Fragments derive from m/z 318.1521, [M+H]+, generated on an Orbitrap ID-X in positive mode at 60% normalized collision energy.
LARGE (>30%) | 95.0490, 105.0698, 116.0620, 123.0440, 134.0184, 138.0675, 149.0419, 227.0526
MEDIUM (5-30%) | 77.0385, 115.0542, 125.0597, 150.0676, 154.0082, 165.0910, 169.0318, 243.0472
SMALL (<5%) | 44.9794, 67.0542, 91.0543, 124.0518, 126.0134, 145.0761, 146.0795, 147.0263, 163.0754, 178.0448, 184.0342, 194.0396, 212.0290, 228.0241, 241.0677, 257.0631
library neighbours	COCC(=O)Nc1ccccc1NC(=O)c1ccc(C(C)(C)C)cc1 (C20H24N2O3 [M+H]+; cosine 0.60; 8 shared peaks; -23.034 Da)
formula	C18H23NO2S
fragments	149.0419 C9H9S+, 138.0675 C8H10O2+, 123.0440 C7H7O2+, 116.0620 C9H8+, 95.0490 C6H7O+
groups	methoxy, secondary amine, benzene ring
smiles	CNC(C)Cc1ccccc1Sc1ccc(OC)c(OC)c1
